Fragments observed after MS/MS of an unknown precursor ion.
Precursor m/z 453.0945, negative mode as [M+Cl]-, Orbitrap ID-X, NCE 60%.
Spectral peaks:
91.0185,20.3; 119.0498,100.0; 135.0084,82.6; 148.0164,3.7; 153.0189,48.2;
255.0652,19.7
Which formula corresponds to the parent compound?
C21H22O9
Structure, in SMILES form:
O=C1CC(c2ccc(OC3OC(CO)C(O)C(O)C3O)cc2)Oc2cc(O)ccc21
Proposed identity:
Liquiritin
Most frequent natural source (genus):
Glycyrrhiza
